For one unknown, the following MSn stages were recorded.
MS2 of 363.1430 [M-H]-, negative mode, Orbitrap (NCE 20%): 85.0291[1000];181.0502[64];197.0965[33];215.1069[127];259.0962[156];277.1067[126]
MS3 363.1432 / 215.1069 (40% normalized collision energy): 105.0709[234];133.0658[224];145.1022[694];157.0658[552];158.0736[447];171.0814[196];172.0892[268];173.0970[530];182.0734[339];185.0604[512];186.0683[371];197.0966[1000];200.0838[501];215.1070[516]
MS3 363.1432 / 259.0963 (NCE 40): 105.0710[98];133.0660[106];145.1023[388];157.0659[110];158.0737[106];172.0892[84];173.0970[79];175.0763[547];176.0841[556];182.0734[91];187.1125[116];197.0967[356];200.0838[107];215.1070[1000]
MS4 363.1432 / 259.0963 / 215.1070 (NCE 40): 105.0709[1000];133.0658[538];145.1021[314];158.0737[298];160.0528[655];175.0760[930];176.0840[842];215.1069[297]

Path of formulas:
C19H23O7-, minus C5H8O5 gives C14H15O2-
C19H23O7-, minus C4H8O3 gives C15H15O4-, minus CO2 gives C14H15O2-
Give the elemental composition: C19H24O7. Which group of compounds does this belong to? Lipids and lipid-like molecules > Prenol lipids > Terpene lactones. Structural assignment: C12C(=C)C(=O)OC1C=C(C)C(O)CC(=O)C(C)(O)CC2OC(=O)C(=C)C.
